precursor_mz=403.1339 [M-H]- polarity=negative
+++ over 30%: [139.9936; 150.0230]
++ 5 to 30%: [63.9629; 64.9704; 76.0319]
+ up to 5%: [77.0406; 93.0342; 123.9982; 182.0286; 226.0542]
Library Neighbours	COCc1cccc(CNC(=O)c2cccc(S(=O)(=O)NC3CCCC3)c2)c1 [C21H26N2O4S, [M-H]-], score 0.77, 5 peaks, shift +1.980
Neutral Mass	404.1406
Candidate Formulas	C20H24N2O5S (+1.4 ppm), C26H17FN4 (-6.3 ppm), C17H20N6O6 (-8.1 ppm), C16H25F4O5P (+8.9 ppm); 158 CHNOPSFCl formulas within 10 ppm
Formula	C20H24N2O5S
Precursor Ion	C20H23N2O5S-
Fragments	150.0230 C4H8NO3S-; 139.9936 C6H4O2S-; 76.0319 C6H4-; 64.9704 HO2S-; 63.9629 O2S-
Groups	amide; methoxy; sulfonamide; benzene ring; morpholine
Smiles	COc1ccc(S(=O)(=O)N2CCOCC2)cc1C(=O)Nc1cc(C)cc(C)c1
Instrument	Bruker timsTOF Pro 2
Collision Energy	60 eV
Ccs	203.5
